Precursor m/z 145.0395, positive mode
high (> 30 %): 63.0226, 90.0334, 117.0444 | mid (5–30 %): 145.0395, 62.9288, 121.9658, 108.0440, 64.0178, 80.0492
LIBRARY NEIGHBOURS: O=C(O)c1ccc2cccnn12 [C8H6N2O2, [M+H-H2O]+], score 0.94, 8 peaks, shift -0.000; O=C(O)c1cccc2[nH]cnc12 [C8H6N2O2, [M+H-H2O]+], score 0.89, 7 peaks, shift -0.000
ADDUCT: [M+H-H2O]+
FORMULA: C8H6N2O2
PRECURSOR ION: C8H5N2O+
SMILES: O=C(O)c1c[nH]c2cccnc12
INSTRUMENT: Orbitrap ID-X
COLLISION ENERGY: merged NCE 20/60
